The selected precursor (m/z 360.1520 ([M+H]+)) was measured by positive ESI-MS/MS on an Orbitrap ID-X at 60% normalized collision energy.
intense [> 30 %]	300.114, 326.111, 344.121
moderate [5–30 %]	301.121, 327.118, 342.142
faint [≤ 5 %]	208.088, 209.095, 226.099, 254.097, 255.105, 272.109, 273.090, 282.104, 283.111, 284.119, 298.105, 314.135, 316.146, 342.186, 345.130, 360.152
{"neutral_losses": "H2O (water) to 342.142", "formula": "C20H18BN3O3", "smiles": "COc1c(B(O)O)cccc1-c1nc2ccc3[nH]ncc3c2c2c1CCC2"}
